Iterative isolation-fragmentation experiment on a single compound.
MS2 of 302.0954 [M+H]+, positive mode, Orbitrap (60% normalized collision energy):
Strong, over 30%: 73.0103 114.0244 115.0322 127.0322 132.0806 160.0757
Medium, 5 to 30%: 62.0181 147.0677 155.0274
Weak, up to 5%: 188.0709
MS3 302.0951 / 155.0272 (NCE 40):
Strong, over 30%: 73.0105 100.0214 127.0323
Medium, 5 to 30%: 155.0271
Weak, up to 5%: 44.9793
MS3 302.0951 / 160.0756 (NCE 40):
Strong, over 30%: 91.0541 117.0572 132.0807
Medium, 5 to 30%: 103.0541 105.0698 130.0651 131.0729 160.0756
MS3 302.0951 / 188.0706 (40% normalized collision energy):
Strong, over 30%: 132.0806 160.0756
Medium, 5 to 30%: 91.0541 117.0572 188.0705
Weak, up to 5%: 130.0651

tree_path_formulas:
C15H16N3O2S+, minus C9H9NO gives C6H7N2OS+
C15H16N3O2S+, minus C5H6N2OS gives C10H10NO+
C15H16N3O2S+, minus C4H6N2S gives C11H10NO2+
Question: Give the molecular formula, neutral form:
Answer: C15H15N3O2S
Question: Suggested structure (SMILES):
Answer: Cc1cnc(NC(=O)COc2cccc3c2ccn3C)s1
Question: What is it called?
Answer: 2-[(1-methyl-1H-indol-4-yl)oxy]-N-(5-methyl-1,3-thiazol-2-yl)acetamide
